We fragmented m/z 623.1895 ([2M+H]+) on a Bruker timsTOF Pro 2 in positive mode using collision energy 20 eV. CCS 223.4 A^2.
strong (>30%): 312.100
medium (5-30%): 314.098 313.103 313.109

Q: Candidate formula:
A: C11H16F3N3O2S
